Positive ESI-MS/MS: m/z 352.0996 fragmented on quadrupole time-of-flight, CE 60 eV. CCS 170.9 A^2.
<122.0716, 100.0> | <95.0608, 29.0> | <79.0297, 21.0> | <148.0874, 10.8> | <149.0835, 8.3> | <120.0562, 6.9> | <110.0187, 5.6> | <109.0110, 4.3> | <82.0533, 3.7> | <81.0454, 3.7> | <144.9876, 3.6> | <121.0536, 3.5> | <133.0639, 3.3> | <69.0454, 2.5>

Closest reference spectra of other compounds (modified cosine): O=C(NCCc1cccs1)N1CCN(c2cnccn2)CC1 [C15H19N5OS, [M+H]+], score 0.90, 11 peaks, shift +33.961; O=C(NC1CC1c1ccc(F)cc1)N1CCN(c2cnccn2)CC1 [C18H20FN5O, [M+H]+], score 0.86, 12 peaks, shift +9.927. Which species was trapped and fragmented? [M+H]+. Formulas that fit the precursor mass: C15H18ClN5OS (+0.8 ppm), C10H22ClNO10 (-2.6 ppm), C7H14ClF4N9O (-6.5 ppm), C19H20Cl2FN (-9.6 ppm), C11H13F4N7S (+9.7 ppm); 99 CHNOPSFCl formulas within 10 ppm. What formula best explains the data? C15H18ClN5OS. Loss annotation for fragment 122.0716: C9H11ClN2OS. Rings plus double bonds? 9. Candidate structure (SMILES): O=C(NCCc1ccc(Cl)s1)N1CCN(c2cnccn2)CC1.
